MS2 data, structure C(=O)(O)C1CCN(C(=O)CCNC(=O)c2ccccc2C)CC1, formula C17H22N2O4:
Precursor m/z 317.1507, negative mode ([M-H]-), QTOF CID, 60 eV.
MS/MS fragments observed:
128.035 40 | 128.071 999 | 134.061 127 | 138.094 105
